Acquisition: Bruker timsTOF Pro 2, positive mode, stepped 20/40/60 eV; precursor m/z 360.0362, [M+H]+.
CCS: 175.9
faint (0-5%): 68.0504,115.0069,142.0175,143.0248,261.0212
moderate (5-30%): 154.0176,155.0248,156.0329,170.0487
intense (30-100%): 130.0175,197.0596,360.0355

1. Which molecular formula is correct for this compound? C12H14ClN5O2S2
2. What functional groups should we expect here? sulfonamide; piperazine; thiazole; pyrimidine; aryl chloride
3. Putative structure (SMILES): Cc1nc(S(=O)(=O)N2CCN(c3ncc(Cl)cn3)CC2)cs1
